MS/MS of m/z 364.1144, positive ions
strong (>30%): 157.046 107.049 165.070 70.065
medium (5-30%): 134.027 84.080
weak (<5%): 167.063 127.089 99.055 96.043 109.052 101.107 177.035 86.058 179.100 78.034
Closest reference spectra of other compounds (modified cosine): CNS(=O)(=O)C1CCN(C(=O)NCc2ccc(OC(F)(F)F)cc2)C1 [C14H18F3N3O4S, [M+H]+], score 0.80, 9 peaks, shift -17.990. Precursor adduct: [M+H]+. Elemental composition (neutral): C14H19F2N3O4S. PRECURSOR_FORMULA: C14H20F2N3O4S+. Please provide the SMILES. CNS(=O)(=O)C1CCN(C(=O)NCc2ccc(OC(F)F)cc2)C1. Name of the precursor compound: N-{[4-(difluoromethoxy)phenyl]methyl}-3-(methylsulfamoyl)pyrrolidine-1-carboxamide. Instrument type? Bruker timsTOF Pro 2. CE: 40 eV. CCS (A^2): 181.0.
